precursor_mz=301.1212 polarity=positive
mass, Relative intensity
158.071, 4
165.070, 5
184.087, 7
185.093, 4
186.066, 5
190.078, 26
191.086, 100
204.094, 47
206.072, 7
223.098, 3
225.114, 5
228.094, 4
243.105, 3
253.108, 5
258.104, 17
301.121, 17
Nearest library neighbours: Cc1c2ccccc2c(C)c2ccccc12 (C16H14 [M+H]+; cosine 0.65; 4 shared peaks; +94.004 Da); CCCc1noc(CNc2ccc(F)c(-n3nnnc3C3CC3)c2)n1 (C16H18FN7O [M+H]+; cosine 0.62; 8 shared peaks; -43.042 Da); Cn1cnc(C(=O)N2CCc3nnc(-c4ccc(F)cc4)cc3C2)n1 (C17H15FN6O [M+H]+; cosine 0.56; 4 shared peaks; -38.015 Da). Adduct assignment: [M+H]+. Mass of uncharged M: 300.1135. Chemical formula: C14H13FN6O. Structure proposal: Fc1ccc(NCc2ccon2)cc1-n1nnnc1C1CC1. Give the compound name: 3-(5-cyclopropyl-1H-1,2,3,4-tetrazol-1-yl)-4-fluoro-N-[(1,2-oxazol-3-yl)methyl]aniline. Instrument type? Bruker timsTOF Pro 2. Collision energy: 20 eV. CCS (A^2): 164.7.
